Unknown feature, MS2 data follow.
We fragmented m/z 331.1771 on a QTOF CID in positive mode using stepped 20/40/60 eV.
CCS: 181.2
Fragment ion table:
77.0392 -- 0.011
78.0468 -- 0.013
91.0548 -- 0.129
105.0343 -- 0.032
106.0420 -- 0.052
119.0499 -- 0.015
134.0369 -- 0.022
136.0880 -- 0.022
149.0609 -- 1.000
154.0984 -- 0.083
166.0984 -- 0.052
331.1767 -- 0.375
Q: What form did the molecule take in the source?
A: [M+H]+
Q: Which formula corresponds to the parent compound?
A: C17H22N4O3
Q: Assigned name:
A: 2-methoxy-4-methyl-N-{[(2S,3S)-2-(5-methyl-4H-1,2,4-triazol-3-yl)oxolan-3-yl]methyl}benzamide
Q: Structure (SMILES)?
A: COc1cc(C)ccc1C(=O)NCC1CCOC1c1nnc(C)[nH]1
